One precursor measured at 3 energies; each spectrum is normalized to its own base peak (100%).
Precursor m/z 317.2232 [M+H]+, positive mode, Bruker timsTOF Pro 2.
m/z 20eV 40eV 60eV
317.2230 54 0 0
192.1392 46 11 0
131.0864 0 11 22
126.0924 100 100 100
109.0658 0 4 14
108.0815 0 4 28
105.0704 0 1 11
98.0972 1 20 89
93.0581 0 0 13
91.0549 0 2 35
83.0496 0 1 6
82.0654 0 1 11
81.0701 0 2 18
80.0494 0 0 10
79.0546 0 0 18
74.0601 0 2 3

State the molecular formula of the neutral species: C19H28N2O2
Deduced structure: O=C(C1CCCNCC1)N1CCOC(CCc2ccccc2)C1
